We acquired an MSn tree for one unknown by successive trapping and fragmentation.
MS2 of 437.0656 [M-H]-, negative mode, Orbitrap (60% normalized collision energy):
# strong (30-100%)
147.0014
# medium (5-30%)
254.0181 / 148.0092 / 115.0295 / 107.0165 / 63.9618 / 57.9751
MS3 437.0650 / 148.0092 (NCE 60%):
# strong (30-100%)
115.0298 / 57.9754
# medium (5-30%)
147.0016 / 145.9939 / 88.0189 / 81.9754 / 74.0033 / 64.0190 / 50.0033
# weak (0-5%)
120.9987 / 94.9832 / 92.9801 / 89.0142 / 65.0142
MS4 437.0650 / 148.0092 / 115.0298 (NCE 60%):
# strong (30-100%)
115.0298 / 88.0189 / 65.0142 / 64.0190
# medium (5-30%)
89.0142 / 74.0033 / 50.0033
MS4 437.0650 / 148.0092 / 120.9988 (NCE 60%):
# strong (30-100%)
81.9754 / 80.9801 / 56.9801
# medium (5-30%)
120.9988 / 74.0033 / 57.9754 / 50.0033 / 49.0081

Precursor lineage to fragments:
C19H21N2O4S3-, minus C12H17O4S2 gives C7H4N2S-, minus HS gives C7H3N2-
C19H21N2O4S3-, minus C12H17O4S2 gives C7H4N2S-, minus CHN gives C6H3NS-
Q: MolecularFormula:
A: C19H22N2O4S3
Q: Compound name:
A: 1-(2,5-DIMETHYLPHENYL)-N-[2-(PROPANE-1-SULFONYL)-1,3-BENZOTHIAZOL-6-YL]METHANESULFONAMIDE
Q: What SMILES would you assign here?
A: CCCS(=O)(=O)c1nc2ccc(NS(=O)(=O)Cc3cc(C)ccc3C)cc2s1
